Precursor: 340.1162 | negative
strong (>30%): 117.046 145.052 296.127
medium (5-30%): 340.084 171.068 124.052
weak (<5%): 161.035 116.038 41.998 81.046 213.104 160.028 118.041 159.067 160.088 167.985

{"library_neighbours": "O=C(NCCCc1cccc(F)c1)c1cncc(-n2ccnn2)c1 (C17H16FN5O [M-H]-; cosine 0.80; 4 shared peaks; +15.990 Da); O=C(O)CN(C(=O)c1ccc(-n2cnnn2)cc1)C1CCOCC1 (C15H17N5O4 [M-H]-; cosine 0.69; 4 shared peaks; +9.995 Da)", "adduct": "[M-H]-", "neutral_mass": "341.1236", "formula": "C15H15N7O3", "neutral_losses": "CO2 (carbon dioxide) to 296.127", "diagnostic_ions": "41.998 = cyanate", "smiles": "Cn1cc(C(=O)NCCn2cc(-c3ccc(C(=O)O)cn3)nn2)cn1", "instrument": "Orbitrap ID-X", "collision_energy": "NCE 30%"}
